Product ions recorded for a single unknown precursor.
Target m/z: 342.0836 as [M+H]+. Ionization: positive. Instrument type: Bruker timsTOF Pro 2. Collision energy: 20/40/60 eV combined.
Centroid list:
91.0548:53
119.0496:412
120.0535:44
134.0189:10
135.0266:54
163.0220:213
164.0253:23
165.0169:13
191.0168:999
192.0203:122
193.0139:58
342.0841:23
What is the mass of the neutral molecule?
341.0756
Top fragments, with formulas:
191.0168 C10H7O2S+; 163.0220 C9H7OS+; 135.0266 C8H7S+
Q: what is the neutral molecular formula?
C15H19NO4S2
What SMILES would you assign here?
O=S(C)(=O)C(C)(C)CNC(=O)c1ccc(-c2ccc(C)o2)s1
